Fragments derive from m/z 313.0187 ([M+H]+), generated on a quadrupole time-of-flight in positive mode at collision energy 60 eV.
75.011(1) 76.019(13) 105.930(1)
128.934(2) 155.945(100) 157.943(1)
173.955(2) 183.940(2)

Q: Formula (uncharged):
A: C12H13BrN2O3
Q: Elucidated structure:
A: O=C(O)C1CCCCN1C(=O)c1ccc(Br)cn1
